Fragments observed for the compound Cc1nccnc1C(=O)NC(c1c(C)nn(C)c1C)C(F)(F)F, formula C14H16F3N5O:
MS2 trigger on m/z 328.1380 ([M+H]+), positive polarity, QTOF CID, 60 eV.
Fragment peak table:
strong (>30%): 141.083 191.080 [C8H10F3N2+]
medium (5-30%): 93.045 [C5H5N2+] 95.061 109.077 110.084 111.092 [C6H11N2+] 136.088 171.074 234.085 [C9H11F3N3O+]
weak (<5%): 89.020 109.027
CCS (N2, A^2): 173.8
